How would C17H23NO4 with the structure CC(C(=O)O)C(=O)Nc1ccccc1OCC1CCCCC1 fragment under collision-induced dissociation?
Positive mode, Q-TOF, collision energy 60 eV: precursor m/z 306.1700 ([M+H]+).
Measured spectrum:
intense [>30%]: m/z 80.050 [C5H6N+], 92.050 [C6H6N+], 108.045 [C6H6NO+], 110.061 [C6H8NO+], 136.040 [C7H6NO2+]
moderate [5-30%]: m/z 65.039 [C5H5+], 91.054 [C7H7+], 93.034 [C6H5O+], 117.057 [C8H7N+], 118.065 [C8H8N+], 146.060 [C9H8NO+]
faint [<5%]: m/z 69.070 [C5H9+], 103.055 [C8H7+]
